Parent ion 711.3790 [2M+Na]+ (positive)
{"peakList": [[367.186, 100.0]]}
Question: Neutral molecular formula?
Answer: C17H24N6O2
Question: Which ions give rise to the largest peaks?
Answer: 367.186 C17H24N6NaO2+
Question: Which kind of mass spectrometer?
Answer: Bruker timsTOF Pro 2
Question: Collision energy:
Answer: 40 eV
Question: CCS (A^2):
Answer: 276.5
